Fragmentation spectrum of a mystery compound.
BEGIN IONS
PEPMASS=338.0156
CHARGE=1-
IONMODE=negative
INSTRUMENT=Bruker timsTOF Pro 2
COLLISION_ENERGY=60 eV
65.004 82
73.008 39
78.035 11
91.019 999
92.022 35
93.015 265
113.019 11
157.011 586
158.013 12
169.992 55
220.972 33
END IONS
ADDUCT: [M-H]-
FORMULA: C11H11F2NO7S
SMILES: CC(O)C(NS(=O)(=O)c1ccc2c(c1)OC(F)(F)O2)C(=O)O
NAME: (2S,3S)-2-(2,2-difluoro-1,3-dioxaindane-5-sulfonamido)-3-hydroxybutanoic acid
